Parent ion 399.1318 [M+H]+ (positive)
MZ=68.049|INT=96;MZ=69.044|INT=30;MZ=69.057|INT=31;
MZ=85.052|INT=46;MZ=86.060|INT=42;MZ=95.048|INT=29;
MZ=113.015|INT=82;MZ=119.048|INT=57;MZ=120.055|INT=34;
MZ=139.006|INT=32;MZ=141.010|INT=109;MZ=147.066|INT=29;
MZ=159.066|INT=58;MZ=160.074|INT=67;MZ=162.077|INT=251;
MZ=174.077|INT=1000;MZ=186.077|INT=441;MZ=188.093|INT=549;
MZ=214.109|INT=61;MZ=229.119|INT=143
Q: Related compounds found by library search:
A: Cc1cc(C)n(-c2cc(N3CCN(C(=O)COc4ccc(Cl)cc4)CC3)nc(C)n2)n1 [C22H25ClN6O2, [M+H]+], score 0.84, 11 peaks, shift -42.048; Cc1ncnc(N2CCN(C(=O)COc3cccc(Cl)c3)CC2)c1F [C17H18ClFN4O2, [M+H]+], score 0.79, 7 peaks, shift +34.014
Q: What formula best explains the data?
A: C19H19ClN6O2
Q: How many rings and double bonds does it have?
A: 13
Q: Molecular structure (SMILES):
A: O=C(COc1ccc(Cl)cc1)N1CCN(c2cc(-n3cccn3)ncn2)CC1
Q: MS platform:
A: Orbitrap ID-X
Q: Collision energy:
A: NCE 60%
